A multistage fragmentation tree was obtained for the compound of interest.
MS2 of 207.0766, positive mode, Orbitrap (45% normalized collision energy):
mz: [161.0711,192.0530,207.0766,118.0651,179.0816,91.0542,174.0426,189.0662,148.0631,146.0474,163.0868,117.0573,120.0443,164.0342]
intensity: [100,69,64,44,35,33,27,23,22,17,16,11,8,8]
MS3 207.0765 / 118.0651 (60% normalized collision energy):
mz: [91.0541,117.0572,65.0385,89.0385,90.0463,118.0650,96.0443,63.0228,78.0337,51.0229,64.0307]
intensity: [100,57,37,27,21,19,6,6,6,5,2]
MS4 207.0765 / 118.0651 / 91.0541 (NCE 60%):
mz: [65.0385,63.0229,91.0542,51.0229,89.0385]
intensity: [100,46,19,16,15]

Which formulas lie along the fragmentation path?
C10H11N2O3+, minus C2H3NO3 gives C8H8N+, minus CHN gives C7H7+
- Fragmented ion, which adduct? [M+H]+
- Which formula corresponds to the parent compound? C10H10N2O3
- Assigned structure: c1cc(C(=O)O)cc(N2CCNC2=O)c1
